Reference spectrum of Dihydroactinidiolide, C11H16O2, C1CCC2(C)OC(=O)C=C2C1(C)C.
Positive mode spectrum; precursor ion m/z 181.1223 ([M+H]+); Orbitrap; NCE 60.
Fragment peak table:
{"peaks": [[41.0385, 26, "C3H5+"], [55.0540, 48, "C4H7+"], [67.0539, 35, "C5H7+"], [79.0539, 73, "C6H7+"], [81.0696, 33, "C6H9+"], [91.0539, 76, "C7H7+"], [93.0696, 100, "C7H9+"], [95.0488, 37, "C6H7O+"], [95.0852, 32, "C7H11+"], [105.0696, 49, "C8H9+"], [107.0853, 95, "C8H11+"], [121.1009, 28, "C9H13+"]]}
